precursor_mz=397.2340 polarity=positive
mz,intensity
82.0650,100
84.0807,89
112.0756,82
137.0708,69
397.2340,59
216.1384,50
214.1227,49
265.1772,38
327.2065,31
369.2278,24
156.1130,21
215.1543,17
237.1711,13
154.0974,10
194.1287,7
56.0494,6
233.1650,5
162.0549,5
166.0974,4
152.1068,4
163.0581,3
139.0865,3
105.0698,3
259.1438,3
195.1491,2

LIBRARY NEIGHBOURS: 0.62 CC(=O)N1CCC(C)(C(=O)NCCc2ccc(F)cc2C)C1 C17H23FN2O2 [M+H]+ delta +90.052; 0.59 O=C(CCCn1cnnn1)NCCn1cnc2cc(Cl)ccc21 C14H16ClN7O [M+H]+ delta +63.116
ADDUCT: [M+H]+
FORMULA: C21H28N6O2
DIAGNOSTIC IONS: 84.0807 = tetrahydropyridinium (piperidine type)
GROUPS: amide, benzene ring, piperidine
SMILES: O=C(NC1CCN(C(=O)CCc2ccccc2)CC1)C1CCc2nnnn2CC1
INSTRUMENT: Orbitrap ID-X
COLLISION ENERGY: NCE 20
